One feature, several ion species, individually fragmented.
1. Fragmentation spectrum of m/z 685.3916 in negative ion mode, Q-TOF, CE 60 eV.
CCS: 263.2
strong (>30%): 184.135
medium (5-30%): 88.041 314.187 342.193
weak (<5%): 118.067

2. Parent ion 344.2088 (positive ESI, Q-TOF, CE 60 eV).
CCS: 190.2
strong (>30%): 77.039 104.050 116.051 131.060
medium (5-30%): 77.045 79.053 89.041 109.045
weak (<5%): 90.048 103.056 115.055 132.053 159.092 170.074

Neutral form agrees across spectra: 343.1994 from 685.3916 as [2M-H]-; 343.2015 from 344.2088 as [M+H]+.
1. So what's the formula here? C18H25N5O2
2. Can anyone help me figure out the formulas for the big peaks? from the [M+H]+ precursor, 116.051 C8H6N+; 104.050 C7H6N+; 89.041 C7H5+; 79.053 C6H7+; 77.039 C6H5+
3. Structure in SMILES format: CC(OC1CCCCCC1)C(=O)NCc1ccc(-c2nnn[nH]2)cc1
